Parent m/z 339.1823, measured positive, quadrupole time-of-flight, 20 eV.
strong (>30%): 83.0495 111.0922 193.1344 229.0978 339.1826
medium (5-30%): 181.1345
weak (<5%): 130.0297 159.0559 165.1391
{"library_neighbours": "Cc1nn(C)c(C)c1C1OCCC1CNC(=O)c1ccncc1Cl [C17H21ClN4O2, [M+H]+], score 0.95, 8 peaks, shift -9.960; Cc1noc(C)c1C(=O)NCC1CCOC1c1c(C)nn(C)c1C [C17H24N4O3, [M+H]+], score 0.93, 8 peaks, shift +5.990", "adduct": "[M+H]+", "neutral_mass": "338.1743", "candidate_formulas": "C19H22N4O2 (+2.2 ppm), C18H27ClN2O2 (-3.2 ppm), C14H28FN2O4P (-6.1 ppm), C13H27ClN4O4 (+8.7 ppm); 38 CHNOPSFCl formulas within 10 ppm", "formula": "C19H22N4O2", "fragments": "229.0978 C13H13N2O2+; 193.1344 C11H17N2O+; 181.1345 C10H17N2O+; 159.0559 C9H7N2O+; 130.0297 C8H4NO+; 111.0922 C6H11N2+; 83.0495 C5H7O+", "smiles": "Cc1nn(C)c(C)c1C1OCCC1CNC(=O)c1cccc(C#N)c1"}
